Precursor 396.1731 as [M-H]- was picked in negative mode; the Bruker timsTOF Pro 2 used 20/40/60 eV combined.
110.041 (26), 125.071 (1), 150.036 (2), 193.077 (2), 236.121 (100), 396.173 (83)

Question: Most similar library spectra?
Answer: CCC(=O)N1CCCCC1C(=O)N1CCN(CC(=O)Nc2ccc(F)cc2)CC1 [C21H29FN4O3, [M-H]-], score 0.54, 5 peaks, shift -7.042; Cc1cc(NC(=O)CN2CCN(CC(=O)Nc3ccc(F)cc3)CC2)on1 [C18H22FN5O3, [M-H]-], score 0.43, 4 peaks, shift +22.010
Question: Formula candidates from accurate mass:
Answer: C22H24FN3O3 (+0.5 ppm), C19H25F2N3O4 (-2.4 ppm), C12H28ClN9O2S (+7.2 ppm); 88 CHNOPSFCl formulas within 10 ppm
Question: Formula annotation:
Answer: C22H24FN3O3
Question: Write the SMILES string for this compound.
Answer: O=C(CN1CCN(C(=O)Cc2ccc3c(c2)CCO3)CC1)Nc1ccc(F)cc1
Question: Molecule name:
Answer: 2-{4-[2-(2,3-dihydro-1-benzofuran-5-yl)acetyl]piperazin-1-yl}-N-(4-fluorophenyl)acetamide
